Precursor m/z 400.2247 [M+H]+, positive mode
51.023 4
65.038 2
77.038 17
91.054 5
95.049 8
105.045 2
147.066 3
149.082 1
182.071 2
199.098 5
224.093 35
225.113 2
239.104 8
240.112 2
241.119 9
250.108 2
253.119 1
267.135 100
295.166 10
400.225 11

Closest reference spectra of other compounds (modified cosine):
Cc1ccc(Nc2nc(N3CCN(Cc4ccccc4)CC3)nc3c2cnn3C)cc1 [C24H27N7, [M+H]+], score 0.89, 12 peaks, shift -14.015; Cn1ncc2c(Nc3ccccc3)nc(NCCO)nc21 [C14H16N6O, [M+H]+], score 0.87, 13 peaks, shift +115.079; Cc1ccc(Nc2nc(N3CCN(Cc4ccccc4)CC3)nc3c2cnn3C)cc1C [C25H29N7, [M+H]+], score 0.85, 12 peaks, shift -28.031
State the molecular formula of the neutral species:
C23H25N7
Annotated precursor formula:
C23H26N7+
Fragment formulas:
267.135 C14H15N6+; 224.093 C12H10N5+; 77.038 C6H5+
Which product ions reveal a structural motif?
91.054 = benzyl/tropylium, 77.038 = phenyl
Which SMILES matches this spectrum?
C1CN(c2nc(Nc3ccccc3)c3cnn(C)c3n2)CCN1Cc1ccccc1
MS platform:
Orbitrap ID-X, MSn scans merged into one pseudo-MS2
Energy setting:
stepped or merged NCE 20/30/40/60
